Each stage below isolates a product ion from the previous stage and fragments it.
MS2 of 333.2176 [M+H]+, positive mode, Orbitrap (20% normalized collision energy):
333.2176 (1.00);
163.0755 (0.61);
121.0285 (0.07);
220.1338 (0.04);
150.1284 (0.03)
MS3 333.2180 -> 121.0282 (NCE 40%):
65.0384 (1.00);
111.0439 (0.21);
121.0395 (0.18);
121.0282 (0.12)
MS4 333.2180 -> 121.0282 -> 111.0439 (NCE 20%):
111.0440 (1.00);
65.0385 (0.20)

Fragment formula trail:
C19H29N2O3+ -(C12H24N2O)-> C7H5O2+
Chemical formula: C19H28N2O3. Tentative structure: CC(C)Oc1ccc(C(=O)N2CCCN(C3CCOC3)CC2)cc1.
